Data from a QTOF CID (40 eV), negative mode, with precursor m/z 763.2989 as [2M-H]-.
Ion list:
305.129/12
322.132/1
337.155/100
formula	C21H22N2O5
groups	carboxylic acid, amide, methoxy, benzene ring, pyrrolidine
smiles	COc1ccc(C(=O)N2CCCC2)cc1NC(=O)c1cccc(CC(=O)O)c1
